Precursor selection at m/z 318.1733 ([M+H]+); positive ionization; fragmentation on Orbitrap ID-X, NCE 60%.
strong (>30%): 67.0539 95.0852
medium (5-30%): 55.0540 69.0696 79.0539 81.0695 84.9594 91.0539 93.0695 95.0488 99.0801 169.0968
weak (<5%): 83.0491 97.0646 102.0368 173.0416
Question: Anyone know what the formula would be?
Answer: C15H27NO4S
Question: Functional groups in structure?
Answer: sulfonamide
Question: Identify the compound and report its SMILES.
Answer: O=S(=O)(CCC1CCOC1)NC1CCCC12CCOCC2
